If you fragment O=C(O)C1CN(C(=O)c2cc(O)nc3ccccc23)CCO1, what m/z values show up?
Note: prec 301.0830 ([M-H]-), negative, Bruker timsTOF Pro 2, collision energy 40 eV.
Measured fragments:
Strong [30-100%]:
183.056,213.067
Medium [5-30%]:
116.050,144.045,169.040
Weak [0-5%]:
143.037
